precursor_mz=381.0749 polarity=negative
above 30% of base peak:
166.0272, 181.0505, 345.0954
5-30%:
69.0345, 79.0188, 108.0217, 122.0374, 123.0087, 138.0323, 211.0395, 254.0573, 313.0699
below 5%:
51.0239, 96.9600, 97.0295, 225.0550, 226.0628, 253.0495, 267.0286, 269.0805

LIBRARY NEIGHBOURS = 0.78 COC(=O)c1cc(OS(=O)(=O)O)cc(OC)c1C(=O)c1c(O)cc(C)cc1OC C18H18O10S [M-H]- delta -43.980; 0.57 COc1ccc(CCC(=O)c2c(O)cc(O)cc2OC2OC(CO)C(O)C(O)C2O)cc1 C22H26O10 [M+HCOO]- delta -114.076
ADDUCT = [M+Cl]-
NEUTRAL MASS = 346.1053
FORMULA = C18H18O7
FRAGMENTS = 181.0505 C9H9O4-; 166.0272 C8H6O4-; 138.0323 C7H6O3-
CLASS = Benzenoids > Benzene and substituted derivatives > Benzophenones
SMILES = c1(C(=O)c2c(O)cc(C)cc2OC)c(OC)cc(O)cc1C(=O)OC
NAME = Monomethylsulochrin
INSTRUMENT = Orbitrap ID-X, MSn scans merged into one pseudo-MS2
COLLISION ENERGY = stepped or merged NCE 15/20/40/60
